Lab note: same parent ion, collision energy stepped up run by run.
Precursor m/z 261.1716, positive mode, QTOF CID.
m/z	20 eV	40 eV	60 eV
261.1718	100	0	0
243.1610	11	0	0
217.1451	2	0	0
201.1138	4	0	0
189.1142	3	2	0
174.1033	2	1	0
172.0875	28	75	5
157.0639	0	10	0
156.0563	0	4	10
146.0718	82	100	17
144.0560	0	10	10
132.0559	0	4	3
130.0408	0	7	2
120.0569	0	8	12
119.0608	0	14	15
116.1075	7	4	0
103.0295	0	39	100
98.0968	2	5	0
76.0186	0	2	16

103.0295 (C6H3N2+) becomes the base peak at high energy, while 261.1718 (C14H21N4O+) holds that role at low energy.
Which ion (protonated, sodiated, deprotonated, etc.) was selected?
[M+H]+
Composition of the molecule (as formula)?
C14H20N4O
Structure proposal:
n1cc(C#N)ccc1N1CCN(C(CC)CO)CC1
